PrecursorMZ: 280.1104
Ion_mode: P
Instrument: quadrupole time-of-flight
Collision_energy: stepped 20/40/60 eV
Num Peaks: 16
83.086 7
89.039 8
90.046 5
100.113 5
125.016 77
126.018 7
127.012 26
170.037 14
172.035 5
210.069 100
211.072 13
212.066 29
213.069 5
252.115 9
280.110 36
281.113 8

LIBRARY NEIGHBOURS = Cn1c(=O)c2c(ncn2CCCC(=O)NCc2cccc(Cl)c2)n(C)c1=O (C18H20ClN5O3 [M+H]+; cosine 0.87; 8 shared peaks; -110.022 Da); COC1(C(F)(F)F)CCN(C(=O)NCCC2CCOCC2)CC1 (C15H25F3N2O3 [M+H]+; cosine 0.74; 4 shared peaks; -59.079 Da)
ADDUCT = [M+H-H2O]+
NEUTRAL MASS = 297.1132
FORMULA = C15H20ClNO3
GROUPS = carboxylic acid; amide; benzene ring; aryl chloride
SMILES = CC(C)(NC(=O)Cc1cccc(Cl)c1)C(C)(C)C(=O)O
